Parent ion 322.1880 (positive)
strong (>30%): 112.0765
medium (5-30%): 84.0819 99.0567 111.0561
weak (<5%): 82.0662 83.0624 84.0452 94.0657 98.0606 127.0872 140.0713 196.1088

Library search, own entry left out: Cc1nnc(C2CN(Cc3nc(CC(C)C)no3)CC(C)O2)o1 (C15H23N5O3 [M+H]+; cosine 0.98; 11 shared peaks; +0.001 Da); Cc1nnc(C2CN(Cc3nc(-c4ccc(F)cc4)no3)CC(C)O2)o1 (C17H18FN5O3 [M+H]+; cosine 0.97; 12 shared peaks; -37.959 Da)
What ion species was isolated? [M+H]+
Write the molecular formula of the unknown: C15H23N5O3
Write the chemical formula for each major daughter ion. 112.0765 C6H10NO+, 111.0561 C5H7N2O+, 84.0819 C5H10N+
Seeing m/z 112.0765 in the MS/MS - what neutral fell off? C9H14N4O2
Record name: (2R,6R)-4-[(3-tert-butyl-1,2,4-oxadiazol-5-yl)methyl]-2-methyl-6-(5-methyl-1,3,4-oxadiazol-2-yl)morpholine
Q: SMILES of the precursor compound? Cc1nnc(C2CN(Cc3nc(C(C)(C)C)no3)CC(C)O2)o1
Instrument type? Bruker timsTOF Pro 2
Energy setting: 60 eV
CCS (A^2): 172.9
